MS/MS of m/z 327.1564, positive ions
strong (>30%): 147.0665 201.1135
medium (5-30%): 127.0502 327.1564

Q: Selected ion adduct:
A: [M+H]+
Q: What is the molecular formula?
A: C16H18N6O2
Q: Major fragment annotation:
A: 201.1135 C11H13N4+; 147.0665 C7H7N4+; 127.0502 C5H7N2O2+
Q: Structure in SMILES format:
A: c1(OC)cnc(OC2CCN(c3ccc4nccn4n3)CC2)nc1
Q: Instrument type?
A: Orbitrap ID-X
Q: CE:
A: NCE 30
